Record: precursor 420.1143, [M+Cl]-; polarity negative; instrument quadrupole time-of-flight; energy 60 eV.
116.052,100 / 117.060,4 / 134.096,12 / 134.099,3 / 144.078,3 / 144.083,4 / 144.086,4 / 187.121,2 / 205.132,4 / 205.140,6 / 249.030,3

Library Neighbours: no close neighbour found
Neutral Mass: 385.1460
Candidate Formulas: C20H23N3O3S (-2.9 ppm), C15H26F3N3OS2 (-5.3 ppm), C15H29ClFN3OS2 (+6.3 ppm), C13H25F2N5O2S2 (+8.1 ppm); 107 CHNOPSFCl formulas within 10 ppm
Formula: C20H23N3O3S
Precursor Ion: C20H23ClN3O3S-
Fragments: 144.083 C10H10N-, 134.096 C9H12N-, 116.052 C8H6N-
Smiles: Cc1cc(C)c(NC(=O)CN(C)S(=O)(=O)Cc2ccc(C#N)cc2)c(C)c1
